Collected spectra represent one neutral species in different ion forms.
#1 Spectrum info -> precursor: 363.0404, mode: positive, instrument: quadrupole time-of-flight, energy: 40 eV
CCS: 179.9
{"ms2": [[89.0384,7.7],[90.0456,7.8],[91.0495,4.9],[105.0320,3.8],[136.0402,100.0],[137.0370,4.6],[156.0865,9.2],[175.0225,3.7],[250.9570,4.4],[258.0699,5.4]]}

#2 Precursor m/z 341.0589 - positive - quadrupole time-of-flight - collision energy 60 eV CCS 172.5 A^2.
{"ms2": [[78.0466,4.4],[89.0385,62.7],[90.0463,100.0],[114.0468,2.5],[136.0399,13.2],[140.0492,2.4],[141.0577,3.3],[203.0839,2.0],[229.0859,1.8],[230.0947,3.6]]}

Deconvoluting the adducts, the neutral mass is 340.0512 from 363.0404 as [M+Na]+, 340.0516 from 341.0589 as [M+H]+.
What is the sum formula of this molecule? C17H12N2O4S
Fragment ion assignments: from the [M+H]+ precursor, 230.0947 C17H12N+; 136.0399 C7H6NO2+; 90.0463 C7H6+; 89.0385 C7H5+; 78.0466 C6H6+
What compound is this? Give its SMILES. O=[N+]([O-])c1cccc(CN2c3cccc4cccc(c34)S2(=O)=O)c1
Chemical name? 3-[(3-nitrophenyl)methyl]-2lambda6-thia-3-azatricyclo[6.3.1.0,4,12]dodeca-1(12),4,6,8,10-pentaene-2,2-dione
